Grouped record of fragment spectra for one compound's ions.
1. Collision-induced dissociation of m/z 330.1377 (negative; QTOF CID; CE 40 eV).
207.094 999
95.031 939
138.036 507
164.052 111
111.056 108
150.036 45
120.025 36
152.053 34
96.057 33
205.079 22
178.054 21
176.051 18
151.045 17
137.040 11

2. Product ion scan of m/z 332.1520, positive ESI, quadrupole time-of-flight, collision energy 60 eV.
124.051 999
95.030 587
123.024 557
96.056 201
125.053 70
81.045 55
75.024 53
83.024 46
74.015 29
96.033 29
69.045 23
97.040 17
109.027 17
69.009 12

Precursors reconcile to 331.1450 from 330.1377 as [M-H]-; 331.1447 from 332.1520 as [M+H]+.
Question: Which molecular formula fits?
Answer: C16H18FN5O2
Question: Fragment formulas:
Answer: from the [M-H]- precursor, 207.094 C11H12FN2O-, 164.052 C9H7FNO-, 138.036 C7H5FNO-, 111.056 C5H7N2O-, 95.031 C6H4F-
Question: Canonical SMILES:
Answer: Cn1nccc1NC(=O)N1CCN(C(=O)c2ccc(F)cc2)CC1
